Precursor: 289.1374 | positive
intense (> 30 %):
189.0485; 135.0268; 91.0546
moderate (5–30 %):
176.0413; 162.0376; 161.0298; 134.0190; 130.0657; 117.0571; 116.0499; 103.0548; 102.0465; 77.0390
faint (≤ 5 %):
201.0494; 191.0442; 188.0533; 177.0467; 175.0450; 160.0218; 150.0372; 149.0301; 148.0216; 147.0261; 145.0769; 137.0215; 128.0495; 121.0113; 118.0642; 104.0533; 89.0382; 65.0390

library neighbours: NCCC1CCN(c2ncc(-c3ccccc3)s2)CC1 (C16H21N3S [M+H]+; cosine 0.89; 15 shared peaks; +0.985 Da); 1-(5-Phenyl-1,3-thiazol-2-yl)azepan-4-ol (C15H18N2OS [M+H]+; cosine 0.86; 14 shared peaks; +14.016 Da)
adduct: [M+H]+
candidate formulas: C16H20N2OS (+1.7 ppm), C11H20F4N2S (+6.2 ppm), C10H22F2N2O3S (-6.2 ppm), C9H17FN8S (+7.1 ppm), C17H21O2P (+7.7 ppm); 29 CHNOPSFCl formulas within 10 ppm
formula: C16H20N2OS
fragments: 189.0485 C10H9N2S+; 162.0376 C9H8NS+; 91.0546 C7H7+
groups: alcohol, benzene ring, piperidine, thiazole
smiles: OCCC1CCN(c2ncc(-c3ccccc3)s2)CC1
instrument: Bruker timsTOF Pro 2
collision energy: 60 eV
ccs: 171.2
